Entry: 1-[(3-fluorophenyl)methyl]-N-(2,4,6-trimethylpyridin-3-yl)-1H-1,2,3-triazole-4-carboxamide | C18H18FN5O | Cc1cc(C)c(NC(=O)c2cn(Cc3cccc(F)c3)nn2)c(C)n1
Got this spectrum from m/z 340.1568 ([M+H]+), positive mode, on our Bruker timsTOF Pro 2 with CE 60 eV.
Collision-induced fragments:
147.092 (100), 163.087 (42, C9H11N2O+), 146.085 (30), 135.092 (17), 159.093 (14), 132.069 (14), 120.081 (12), 77.039 (10, C6H5+), 145.077 (10), 131.062 (10), 136.099 (10), 121.089 (9), 106.066 (8, C7H8N+), 79.055 (8, C6H7+), 109.045 (6, C7H6F+), 104.050 (6), 94.065 (5), 174.103 (5), 108.081 (4), 118.066 (4)
